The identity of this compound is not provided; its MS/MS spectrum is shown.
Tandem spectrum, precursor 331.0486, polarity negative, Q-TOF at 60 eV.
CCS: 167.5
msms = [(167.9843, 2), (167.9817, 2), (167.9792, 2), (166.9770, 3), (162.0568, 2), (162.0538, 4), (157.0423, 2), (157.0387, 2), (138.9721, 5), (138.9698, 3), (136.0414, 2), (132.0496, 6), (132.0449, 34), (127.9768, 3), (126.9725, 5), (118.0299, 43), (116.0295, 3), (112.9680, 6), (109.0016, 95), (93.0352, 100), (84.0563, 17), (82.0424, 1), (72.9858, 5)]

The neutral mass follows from [M-H]- as 331.0486 + 1.0073 = 332.0559 Da.
Elemental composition C12H11F3N4O2S (+1.2 ppm, RDBE 8), picked from 100 formulas within 10 ppm.
Fragments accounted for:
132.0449 C8H6NO-, loss of C4H4F3N3OS
118.0299 C7H4NO-, loss of C5H6F3N3OS
Fragment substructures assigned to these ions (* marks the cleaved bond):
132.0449 *CNC(=O)c1ccc(*)cc1
118.0299 *NC(=O)c1ccc(*)cc1
Hence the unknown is C(CNC(=O)c1ccc(O)cc1)Nc1nnc(C(F)(F)F)s1, corresponding to C12H11F3N4O2S.
